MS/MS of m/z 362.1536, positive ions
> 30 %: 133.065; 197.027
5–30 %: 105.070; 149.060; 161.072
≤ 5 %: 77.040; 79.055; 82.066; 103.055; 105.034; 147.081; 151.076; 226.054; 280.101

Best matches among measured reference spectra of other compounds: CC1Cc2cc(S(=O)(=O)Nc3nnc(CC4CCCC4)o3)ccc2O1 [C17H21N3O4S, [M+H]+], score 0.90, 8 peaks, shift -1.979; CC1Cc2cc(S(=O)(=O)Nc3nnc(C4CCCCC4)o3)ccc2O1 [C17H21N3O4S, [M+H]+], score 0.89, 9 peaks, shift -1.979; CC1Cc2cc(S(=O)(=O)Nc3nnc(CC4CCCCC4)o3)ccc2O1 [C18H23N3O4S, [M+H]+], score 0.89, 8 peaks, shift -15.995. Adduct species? [M+H]+. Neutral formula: C18H23N3O3S. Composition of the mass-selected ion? C18H24N3O3S+. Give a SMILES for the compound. Cc1cnn(C2CCCN(S(=O)(=O)c3ccc4c(c3)CCCO4)C2)c1. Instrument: Bruker timsTOF Pro 2. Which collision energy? 40 eV. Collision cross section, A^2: 185.7.
